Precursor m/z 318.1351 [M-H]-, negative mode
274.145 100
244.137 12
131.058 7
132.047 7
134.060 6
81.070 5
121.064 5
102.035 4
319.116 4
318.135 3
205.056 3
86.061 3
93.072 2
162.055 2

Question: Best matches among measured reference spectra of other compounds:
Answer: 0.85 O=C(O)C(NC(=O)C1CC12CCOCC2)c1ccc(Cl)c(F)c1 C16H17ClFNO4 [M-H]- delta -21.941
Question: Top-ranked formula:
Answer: C17H21NO5
Question: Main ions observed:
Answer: 274.145 C16H20NO3-; 244.137 C15H18NO2-; 134.060 C8H8NO-; 132.047 C8H6NO-; 102.035 C7H4N-; 81.070 C6H9-
Question: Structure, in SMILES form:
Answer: C1CC2(CCO1)CC2C(=O)NCc1ccc(C(=O)O)c(OC)c1
Question: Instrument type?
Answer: Bruker timsTOF Pro 2
Question: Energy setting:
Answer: stepped 20/40/60 eV
Question: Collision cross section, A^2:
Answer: 184.0
